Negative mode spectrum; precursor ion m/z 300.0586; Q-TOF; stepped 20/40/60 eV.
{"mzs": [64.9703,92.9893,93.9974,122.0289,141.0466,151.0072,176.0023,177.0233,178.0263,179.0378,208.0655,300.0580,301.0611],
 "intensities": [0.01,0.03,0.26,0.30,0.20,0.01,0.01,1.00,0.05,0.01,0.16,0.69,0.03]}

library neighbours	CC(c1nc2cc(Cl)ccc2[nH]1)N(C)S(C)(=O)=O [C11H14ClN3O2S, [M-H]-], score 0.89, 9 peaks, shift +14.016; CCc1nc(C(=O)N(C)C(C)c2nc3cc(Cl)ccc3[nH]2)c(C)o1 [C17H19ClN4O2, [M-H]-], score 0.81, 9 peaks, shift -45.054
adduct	[M-H]-
candidate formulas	C8H17FN3O4PS (-0.9 ppm), C9H17ClFN3O3S (-1.5 ppm), C9H19NO6S2 (+1.7 ppm), C12H16ClN3O2S (+2.3 ppm), C21H7N3 (+6.2 ppm); 51 CHNOPSFCl formulas within 10 ppm
formula	C12H16ClN3O2S
fragments	177.0233 C9H6ClN2-; 122.0289 C3H8NO2S-; 93.9974 CH4NO2S-
smiles	CCS(=O)(=O)N(C)C(C)c1nc2cc(Cl)ccc2[nH]1
